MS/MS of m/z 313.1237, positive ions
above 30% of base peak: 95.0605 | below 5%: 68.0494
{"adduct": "[M+H]+", "neutral_mass": "312.1157", "candidate_formulas": "C15H16N6S (+2.3 ppm), C7H15ClF2N10 (+8.5 ppm), C14H23F3S2 (-9.3 ppm), C15H13FN6O (+9.4 ppm); 49 CHNOPSFCl formulas within 10 ppm", "formula": "C15H16N6S", "smiles": "C=CCn1c(SCc2cnn(C)c2)nnc1-c1ccccn1", "instrument": "Bruker timsTOF Pro 2", "collision_energy": "60 eV", "ccs": "170.2"}
